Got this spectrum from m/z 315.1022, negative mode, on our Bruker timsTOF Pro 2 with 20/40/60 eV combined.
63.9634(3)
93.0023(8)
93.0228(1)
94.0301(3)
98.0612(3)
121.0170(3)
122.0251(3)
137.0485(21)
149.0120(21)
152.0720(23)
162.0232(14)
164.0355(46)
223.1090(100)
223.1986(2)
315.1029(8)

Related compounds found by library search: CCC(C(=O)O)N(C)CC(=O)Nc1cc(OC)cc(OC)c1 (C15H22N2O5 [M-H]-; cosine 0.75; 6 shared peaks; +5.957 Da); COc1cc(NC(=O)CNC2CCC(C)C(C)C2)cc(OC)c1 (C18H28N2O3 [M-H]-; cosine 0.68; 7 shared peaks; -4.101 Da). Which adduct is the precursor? [M-H]-. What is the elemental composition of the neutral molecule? C13H20N2O5S. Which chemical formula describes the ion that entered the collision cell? C13H19N2O5S-. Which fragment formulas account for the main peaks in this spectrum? 223.1090 C11H15N2O3-; 164.0355 C8H6NO3-; 162.0232 C5H8NO3S-; 152.0720 C8H10NO2-; 137.0485 C7H7NO2-. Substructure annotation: amide, methoxy, sulfonamide, benzene ring. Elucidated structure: CCS(=O)(=O)N(C)CC(=O)Nc1cc(OC)cc(OC)c1.
